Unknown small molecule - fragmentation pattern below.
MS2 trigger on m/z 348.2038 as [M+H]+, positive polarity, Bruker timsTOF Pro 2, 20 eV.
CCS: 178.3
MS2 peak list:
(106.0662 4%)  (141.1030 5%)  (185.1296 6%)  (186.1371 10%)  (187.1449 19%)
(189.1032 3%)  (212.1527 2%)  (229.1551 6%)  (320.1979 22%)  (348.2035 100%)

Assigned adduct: [M+H]+. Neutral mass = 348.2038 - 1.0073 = 347.1965 Da.
Against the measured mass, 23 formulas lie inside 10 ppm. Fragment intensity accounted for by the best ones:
C14H26FN5O4 -1.0 ppm, 97%
C17H25N5O3 +2.3 ppm, 100%
C15H30N3O4P -2.5 ppm, 97%
C12H26ClN9O +4.7 ppm, 97%
C11H26N9O2P +5.2 ppm, 97%
Most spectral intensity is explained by C17H25N5O3; it sits at +2.3 ppm with RDBE 8.
Which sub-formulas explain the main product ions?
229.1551 C11H21N2O3+, loss of C6H5N3
187.1449 C9H19N2O2+, loss of C8H7N3O
185.1296 C9H17N2O2+, loss of C8H9N3O
141.1030 C7H13N2O+, loss of C10H13N3O2
106.0662 C7H8N+, loss of C10H18N4O3
Structural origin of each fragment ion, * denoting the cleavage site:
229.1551 *CC(=O)N1CCN(CC(O)COCC)CC1
187.1449 *N1CCN(CC(O)COCC)CC1
185.1296 *N1CCN(CC(O)COCC)CC1
Note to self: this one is CCOCC(O)CN1CCN(C(=O)Cn2nnc3ccccc32)CC1, C17H25N5O3.
